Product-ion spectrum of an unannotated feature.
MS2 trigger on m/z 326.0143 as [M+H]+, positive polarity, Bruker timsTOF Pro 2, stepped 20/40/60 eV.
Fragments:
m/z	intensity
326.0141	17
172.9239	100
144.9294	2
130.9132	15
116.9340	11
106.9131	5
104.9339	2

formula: C12H12BrN3O3
name: 5-[1-(2-bromofuran-3-carbonyl)pyrrolidin-3-yl]-3-methyl-1,2,4-oxadiazole
smiles: Cc1noc(C2CCN(C(=O)c3ccoc3Br)C2)n1
